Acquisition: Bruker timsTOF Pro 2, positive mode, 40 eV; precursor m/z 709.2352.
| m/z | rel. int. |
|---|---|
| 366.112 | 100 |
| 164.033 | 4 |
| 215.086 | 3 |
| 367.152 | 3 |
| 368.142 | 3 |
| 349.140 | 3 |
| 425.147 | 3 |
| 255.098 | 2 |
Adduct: [2M+Na]+
Neutral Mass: 343.1220
Formula: C19H18FNO4
Groups: carboxylic acid, amide, benzene ring, aryl fluoride
Smiles: Cc1cc(CNC(=O)C2(C(=O)O)CC2)ccc1Oc1ccc(F)cc1
